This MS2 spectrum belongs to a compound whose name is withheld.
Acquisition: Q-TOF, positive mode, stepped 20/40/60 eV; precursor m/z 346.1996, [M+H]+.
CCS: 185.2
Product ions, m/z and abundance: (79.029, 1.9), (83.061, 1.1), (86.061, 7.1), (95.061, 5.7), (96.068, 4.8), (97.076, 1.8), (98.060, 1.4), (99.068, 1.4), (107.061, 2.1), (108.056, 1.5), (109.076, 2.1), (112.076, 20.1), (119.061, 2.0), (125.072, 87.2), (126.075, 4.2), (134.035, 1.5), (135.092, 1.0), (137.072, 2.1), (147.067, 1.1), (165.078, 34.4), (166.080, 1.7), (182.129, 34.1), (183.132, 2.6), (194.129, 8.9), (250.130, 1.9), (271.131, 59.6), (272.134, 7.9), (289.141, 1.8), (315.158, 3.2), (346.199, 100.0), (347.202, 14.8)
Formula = C16H23N7O2
Smiles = C1COC(CNc2ccc(C(=O)NC)nn2)C(c2ccnn2C)N1C
